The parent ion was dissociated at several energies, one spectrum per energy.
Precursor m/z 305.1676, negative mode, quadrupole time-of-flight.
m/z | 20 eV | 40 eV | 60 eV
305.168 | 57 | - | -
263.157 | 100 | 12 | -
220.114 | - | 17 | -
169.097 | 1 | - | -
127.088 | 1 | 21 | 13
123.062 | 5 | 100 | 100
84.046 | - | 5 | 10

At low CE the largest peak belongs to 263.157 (C15H20FN2O-); by high CE, 123.062 (C8H8F-) is largest.
{"adduct": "[M-H]-", "fragments": "263.157 C15H20FN2O-; 220.114 C13H15FNO-; 127.088 C6H11N2O-; 123.062 C8H8F-; 84.046 C4H6NO-", "formula": "C17H23FN2O2", "smiles": "CC(=O)N1CCC(C)(C(=O)NCCc2ccc(F)cc2C)C1", "name": "1-acetyl-N-[2-(4-fluoro-2-methylphenyl)ethyl]-3-methylpyrrolidine-3-carboxamide"}
